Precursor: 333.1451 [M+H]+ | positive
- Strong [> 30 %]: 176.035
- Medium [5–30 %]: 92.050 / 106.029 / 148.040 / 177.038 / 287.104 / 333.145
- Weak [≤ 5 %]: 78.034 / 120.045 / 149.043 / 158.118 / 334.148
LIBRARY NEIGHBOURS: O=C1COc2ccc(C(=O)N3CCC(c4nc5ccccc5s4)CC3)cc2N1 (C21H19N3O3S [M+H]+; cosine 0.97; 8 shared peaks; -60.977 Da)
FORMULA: C17H20N2O5
FRAGMENTS: 287.104 C15H15N2O4+, 176.035 C9H6NO3+, 148.040 C8H6NO2+, 120.045 C7H6NO+, 106.029 C6H4NO+, 92.050 C6H6N+
NEUTRAL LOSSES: C2H6O (ethanol) to 287.104
RDBE: 9
SMILES: CCOC(=O)C1CCCN(C(=O)c2ccc3c(c2)OCC(=O)N3)C1
NAME: ethyl 1-(3-oxo-3,4-dihydro-2H-1,4-benzoxazine-7-carbonyl)piperidine-3-carboxylate
INSTRUMENT: Bruker timsTOF Pro 2
COLLISION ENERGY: 20/40/60 eV combined
CCS: 179.4
